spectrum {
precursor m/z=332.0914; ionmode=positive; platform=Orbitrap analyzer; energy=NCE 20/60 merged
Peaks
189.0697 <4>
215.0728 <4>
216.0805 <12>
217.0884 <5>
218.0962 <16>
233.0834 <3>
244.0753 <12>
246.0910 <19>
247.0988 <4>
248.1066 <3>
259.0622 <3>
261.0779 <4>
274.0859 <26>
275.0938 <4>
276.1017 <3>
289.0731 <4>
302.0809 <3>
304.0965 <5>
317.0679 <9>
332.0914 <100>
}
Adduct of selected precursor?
[M]+
What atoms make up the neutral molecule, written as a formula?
C20H14NO4+
Which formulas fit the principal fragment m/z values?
274.0859 C18H12NO2+, 246.0910 C17H12NO+, 244.0753 C17H10NO+
Neutral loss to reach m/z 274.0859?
C2H2O2
Any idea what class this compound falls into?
Benzophenanthridine alkaloids / Quaternary benzophenanthridine alkaloids
NP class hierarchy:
Alkaloids; Tyrosine alkaloids
Give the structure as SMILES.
C[n+]1cc2c3c(ccc2c2ccc4cc5c(cc4c21)OCO5)OCO3
Known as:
Sanguinarine
Typical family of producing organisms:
Papaveraceae
